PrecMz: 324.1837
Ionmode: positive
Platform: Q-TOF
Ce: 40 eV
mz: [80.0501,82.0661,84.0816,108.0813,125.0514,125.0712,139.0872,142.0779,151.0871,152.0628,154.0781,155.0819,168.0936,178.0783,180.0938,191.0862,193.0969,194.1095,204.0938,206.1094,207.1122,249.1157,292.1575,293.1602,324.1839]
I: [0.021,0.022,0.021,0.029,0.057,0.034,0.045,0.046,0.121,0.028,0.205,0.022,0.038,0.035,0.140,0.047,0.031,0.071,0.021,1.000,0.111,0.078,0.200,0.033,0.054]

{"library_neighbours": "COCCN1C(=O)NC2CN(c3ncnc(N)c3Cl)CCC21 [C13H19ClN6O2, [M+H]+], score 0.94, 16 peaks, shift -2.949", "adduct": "[M+H]+", "formula": "C15H22FN5O2", "precursor_ion": "C15H23FN5O2+", "smiles": "N1(c2ncnc(CC)c2F)CCC2C(C1)NC(=O)N2CCOC"}
